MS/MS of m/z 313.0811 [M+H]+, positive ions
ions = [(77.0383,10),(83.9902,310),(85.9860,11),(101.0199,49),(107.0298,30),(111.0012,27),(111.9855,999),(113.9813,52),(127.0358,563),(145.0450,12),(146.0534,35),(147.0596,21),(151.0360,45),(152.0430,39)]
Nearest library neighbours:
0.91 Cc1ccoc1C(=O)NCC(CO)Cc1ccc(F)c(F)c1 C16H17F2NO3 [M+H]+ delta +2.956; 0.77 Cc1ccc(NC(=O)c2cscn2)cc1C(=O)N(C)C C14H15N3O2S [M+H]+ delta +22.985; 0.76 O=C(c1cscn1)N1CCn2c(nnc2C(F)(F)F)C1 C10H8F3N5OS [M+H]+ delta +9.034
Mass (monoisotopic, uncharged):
312.0744
Composition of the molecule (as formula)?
C14H14F2N2O2S
Which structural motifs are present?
amide; alcohol; benzene ring; thiazole; aryl fluoride
Q: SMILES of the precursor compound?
O=C(NCC(CO)Cc1ccc(F)c(F)c1)c1cscn1
Instrument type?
Bruker timsTOF Pro 2
Collision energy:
60 eV
Collision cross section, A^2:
164.4
